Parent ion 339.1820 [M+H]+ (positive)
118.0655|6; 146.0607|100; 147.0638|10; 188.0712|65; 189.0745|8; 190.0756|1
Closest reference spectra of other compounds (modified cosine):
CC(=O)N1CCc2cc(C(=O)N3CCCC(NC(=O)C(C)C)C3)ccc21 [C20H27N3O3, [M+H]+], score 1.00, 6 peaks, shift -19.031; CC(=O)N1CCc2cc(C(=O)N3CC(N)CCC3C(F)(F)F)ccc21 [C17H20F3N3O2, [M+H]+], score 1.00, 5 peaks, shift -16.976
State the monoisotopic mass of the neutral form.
338.1743
What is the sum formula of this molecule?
C19H22N4O2
Propose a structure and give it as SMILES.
CC(=O)N1CCc2cc(C(=O)N3CCCC(n4cccn4)C3)ccc21
Instrument:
Bruker timsTOF Pro 2
Collision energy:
40 eV
Collision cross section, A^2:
182.9
